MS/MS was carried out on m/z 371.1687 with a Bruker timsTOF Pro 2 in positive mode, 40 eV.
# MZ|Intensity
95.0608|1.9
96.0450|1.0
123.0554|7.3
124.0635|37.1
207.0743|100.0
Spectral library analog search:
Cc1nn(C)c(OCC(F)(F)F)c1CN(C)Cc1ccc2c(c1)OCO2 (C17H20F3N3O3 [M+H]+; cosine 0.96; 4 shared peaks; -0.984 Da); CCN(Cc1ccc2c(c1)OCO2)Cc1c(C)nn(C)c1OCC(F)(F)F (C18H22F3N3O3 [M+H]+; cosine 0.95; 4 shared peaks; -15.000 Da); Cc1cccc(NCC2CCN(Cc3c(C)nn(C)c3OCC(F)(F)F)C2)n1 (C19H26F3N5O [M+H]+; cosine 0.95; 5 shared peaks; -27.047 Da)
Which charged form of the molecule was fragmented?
[M+H]+
From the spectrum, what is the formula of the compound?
C17H21F3N4O2
What's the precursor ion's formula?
C17H22F3N4O2+
Translate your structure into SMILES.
Cc1nn(C)c(OCC(F)(F)F)c1CN1CCC(Oc2cccnc2)C1
Molecule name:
3-[(1-{[1,3-dimethyl-5-(2,2,2-trifluoroethoxy)-1H-pyrazol-4-yl]methyl}pyrrolidin-3-yl)oxy]pyridine
